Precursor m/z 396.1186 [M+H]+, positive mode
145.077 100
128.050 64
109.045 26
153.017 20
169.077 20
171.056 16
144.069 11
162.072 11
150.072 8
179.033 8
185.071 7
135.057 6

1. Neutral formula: C21H18FN3O2S
2. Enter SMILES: O=C(Nc1ccc2ccccc2n1)C1CSC(Cc2ccccc2F)C(=O)N1
3. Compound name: 6-[(2-fluorophenyl)methyl]-5-oxo-N-(quinolin-2-yl)thiomorpholine-3-carboxamide
4. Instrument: Bruker timsTOF Pro 2
5. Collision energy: 60 eV
6. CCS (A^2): 194.9
